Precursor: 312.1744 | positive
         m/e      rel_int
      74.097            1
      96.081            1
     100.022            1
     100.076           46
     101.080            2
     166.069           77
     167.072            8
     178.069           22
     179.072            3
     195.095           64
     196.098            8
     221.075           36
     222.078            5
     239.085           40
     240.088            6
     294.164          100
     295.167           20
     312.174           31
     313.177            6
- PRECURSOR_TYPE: [M+H]+
- Empirical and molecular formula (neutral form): C15H25N3O2S
- Note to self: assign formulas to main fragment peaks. 294.164 C15H24N3OS+; 239.085 C11H15N2O2S+; 221.075 C11H13N2OS+; 195.095 C10H15N2S+; 178.069 C10H12NS+; 166.069 C9H12NS+; 100.076 C5H10NO+
- Losses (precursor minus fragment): H2O (water) to 294.164
- Tentative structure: s1cc(C)nc1CC1(O)CCN(C(=O)N(C)C(C)C)CC1
- Which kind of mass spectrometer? Bruker timsTOF Pro 2
- Collision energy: 20 eV
- Collision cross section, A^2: 170.2
